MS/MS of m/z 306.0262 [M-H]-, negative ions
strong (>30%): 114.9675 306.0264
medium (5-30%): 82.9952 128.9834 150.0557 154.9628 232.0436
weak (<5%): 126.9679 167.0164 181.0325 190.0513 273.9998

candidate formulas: C14H13NO3S2 (-0.7 ppm), C7H16ClFN3O3PS (+4.0 ppm), C6H9F4N5O3S (-8.9 ppm); 65 CHNOPSFCl formulas within 10 ppm
formula: C14H13NO3S2
fragments: 154.9628 C6H3OS2-; 150.0557 C8H8NO2-; 114.9675 C4H3S2-
groups: ester; amide; methoxy; thioether; benzene ring; thiophene
smiles: COC(=O)c1ccc(NC(=O)CSc2cccs2)cc1
instrument: Bruker timsTOF Pro 2
collision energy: 20 eV
ccs: 194.1
